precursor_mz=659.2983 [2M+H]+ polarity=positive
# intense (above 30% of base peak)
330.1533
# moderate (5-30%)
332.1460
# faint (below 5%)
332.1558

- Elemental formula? C19H23NO2S
- Main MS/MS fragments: 330.1533 C19H24NO2S+
- Instrument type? Bruker timsTOF Pro 2
- CE: 20 eV
- CCS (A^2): 247.7
